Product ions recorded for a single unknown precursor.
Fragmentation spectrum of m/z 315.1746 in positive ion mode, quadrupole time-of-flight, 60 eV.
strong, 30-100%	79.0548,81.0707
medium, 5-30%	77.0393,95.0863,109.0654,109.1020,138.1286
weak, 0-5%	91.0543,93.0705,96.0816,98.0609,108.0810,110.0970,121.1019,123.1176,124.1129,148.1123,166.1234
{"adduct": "[M+H]+", "formula": "C15H26N2O3S", "smiles": "CC1CN(C(=O)NCC2CCCS2(=O)=O)C2CCCCC12"}
